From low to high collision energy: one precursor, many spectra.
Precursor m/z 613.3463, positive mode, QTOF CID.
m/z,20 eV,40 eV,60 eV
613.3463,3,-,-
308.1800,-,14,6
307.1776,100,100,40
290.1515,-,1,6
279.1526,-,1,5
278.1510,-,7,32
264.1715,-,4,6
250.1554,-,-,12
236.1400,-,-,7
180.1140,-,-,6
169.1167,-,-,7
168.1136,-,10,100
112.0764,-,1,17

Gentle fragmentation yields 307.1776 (C15H23N4O3+) as the main ion, while stronger fragmentation makes 168.1136 (C8H14N3O+) the main ion.
How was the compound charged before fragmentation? [2M+H]+. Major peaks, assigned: 307.1776 C15H23N4O3+, 278.1510 C14H20N3O3+, 250.1554 C13H20N3O2+, 168.1136 C8H14N3O+, 112.0764 C6H10NO+. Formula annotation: C15H22N4O3. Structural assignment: CC1CC(=O)NCC1C(=O)N1CCC(Cc2ncon2)CC1.
